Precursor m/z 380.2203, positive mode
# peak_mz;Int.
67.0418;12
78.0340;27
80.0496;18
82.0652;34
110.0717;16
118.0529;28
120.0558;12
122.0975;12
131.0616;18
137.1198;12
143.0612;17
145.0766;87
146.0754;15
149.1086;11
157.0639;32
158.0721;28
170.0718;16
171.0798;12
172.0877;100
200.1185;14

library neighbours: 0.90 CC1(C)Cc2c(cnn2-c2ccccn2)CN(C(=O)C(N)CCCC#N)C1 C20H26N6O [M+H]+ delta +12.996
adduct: [M+H]+
formula: C20H25N7O
smiles: CC1(C)Cc2c(cnn2-c2ccccn2)CN(C(=O)CCCc2c[nH]nn2)C1
instrument: Bruker timsTOF Pro 2
collision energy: 60 eV
ccs: 192.1
